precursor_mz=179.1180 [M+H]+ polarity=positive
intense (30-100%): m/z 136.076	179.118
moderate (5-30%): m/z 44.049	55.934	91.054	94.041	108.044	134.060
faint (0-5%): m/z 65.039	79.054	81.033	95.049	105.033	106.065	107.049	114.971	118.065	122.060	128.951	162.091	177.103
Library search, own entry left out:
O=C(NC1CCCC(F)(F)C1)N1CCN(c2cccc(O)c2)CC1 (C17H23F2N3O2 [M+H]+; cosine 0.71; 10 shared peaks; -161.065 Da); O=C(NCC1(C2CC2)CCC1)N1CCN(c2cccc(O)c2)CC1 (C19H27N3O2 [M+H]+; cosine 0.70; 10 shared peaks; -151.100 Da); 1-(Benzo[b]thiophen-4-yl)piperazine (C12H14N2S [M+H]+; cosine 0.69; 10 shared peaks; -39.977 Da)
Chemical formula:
C10H14N2O
Groups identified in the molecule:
phenol, secondary amine, aniline nitrogen, benzene ring, piperazine
Output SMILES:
Oc1ccc(N2CCNCC2)cc1
Name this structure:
1-(4-Hydroxyphenyl)piperazine
Instrument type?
Orbitrap ID-X
Energy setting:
stepped or merged NCE 20/45/60
